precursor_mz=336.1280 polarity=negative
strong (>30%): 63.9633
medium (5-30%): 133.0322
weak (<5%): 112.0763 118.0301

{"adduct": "[M-H]-", "formula": "C17H23NO4S", "precursor_ion": "C17H22NO4S-", "fragments": "133.0322 C5H9O2S-, 63.9633 O2S-", "smiles": "c1ccc2c(c1)OCCC2NC(=O)CCS(=O)(=O)C1CCCC1", "name": "3-(cyclopentanesulfonyl)-N-(3,4-dihydro-2H-1-benzopyran-4-yl)propanamide", "instrument": "Bruker timsTOF Pro 2", "collision_energy": "60 eV", "ccs": "175.8"}
